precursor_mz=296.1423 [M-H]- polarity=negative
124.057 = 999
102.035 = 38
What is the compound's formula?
C14H20FN3O3
Structural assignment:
Cc1ccc(NC(=O)C(=O)NCC(O)CN(C)C)cc1F
Instrument:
Bruker timsTOF Pro 2
Which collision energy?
40 eV
Collision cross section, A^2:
176.5
